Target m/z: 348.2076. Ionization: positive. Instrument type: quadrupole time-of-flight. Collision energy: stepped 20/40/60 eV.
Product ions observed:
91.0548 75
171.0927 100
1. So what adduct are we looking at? [M+H]+
2. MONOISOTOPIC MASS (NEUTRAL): 347.1998
3. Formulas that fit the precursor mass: C14H27ClFN7 (+0.8 ppm), C22H25N3O (+1.6 ppm), C10H28F2N7O2P (-2.0 ppm), C15H22FN9 (+6.1 ppm); 27 CHNOPSFCl formulas within 10 ppm
4. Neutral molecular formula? C22H25N3O
5. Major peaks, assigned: 171.0927 C11H11N2+, 91.0548 C7H7+
6. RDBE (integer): 12
7. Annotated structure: C1CC(CNCc2cnn(Cc3ccccc3)c2)C(c2ccccc2)O1
8. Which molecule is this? [(1-benzyl-1H-pyrazol-4-yl)methyl]({[(2S,3R)-2-phenyloxolan-3-yl]methyl})amine
